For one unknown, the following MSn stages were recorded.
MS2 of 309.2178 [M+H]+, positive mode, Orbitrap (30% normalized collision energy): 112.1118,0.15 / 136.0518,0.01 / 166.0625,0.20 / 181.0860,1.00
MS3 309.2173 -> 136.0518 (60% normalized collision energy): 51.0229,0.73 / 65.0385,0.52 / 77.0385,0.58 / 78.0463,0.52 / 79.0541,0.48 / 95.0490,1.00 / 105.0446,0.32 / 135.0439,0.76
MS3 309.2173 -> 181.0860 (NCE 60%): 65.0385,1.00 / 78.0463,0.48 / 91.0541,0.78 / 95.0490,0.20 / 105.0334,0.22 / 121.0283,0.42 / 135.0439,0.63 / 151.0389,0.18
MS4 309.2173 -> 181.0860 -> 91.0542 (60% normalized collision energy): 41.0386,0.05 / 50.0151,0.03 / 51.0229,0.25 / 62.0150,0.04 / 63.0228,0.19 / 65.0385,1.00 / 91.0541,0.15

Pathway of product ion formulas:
C17H29N2O3+ -(C9H21N2O)-> C8H8O2+
C17H29N2O3+ -(C7H16N2)-> C10H13O3+ -(C3H6O3)-> C7H7+
{"formula": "C17H28N2O3", "smiles": "CCN1CCCC1CNCc1ccc(OC)c(OC)c1OC"}
